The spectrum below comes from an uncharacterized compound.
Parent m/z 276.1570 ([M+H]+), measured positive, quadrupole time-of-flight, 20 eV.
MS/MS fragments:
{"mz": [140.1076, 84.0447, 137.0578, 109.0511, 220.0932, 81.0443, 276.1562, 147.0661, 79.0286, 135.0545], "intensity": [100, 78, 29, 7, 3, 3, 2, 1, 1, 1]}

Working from [M+H]+: M = 276.1570 - 1.0073 = 275.1497 Da.
Formula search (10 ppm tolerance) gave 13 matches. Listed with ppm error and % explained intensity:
C12H17N7O +1.0 ppm, 100%
C9H18FN7O2 -3.2 ppm, 97%
C10H22N5O2P -5.0 ppm, 99%
C16H21NO3 -8.8 ppm, 96%
Selected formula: C12H17N7O (error +1.0 ppm, RDBE 8).
Fragment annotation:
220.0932 C8H10N7O+, loss of butene (C4H8)
140.1076 C8H14NO+, loss of C4H4N6
137.0578 C4H5N6+, loss of C8H13NO
84.0447 C4H6NO+, loss of C8H12N6
Each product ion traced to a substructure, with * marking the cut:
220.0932 *N1CC(Nc2ccc3nnnn3n2)CC1=O
140.1076 *C1CC(=O)N(C(C)(C)C)C1
137.0578 *Nc1ccc2nnnn2n1
84.0447 *C1CC(=O)N(*)C1
Solution: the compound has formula C12H17N7O and SMILES CC(C)(C)N1CC(Nc2ccc3nnnn3n2)CC1=O.
